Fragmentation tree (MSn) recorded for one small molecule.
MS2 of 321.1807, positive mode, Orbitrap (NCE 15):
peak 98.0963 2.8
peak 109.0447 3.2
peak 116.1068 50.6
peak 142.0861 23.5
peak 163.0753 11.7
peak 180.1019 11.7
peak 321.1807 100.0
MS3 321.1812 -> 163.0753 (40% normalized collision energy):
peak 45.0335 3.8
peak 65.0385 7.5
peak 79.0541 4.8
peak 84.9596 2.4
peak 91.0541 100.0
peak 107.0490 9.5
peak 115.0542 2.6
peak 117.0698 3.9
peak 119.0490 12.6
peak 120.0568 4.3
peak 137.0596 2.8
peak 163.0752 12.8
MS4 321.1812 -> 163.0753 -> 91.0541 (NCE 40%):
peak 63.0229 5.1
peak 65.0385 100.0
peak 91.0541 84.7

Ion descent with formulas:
C17H25N2O4+ -(C7H14N2O2)-> C10H11O2+ -(C3H4O2)-> C7H7+
{"adduct": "[M+H]+", "formula": "C17H24N2O4", "smiles": "c1c(CCNC(=O)N2CCCC(CO)C2)ccc2c1OCCO2"}
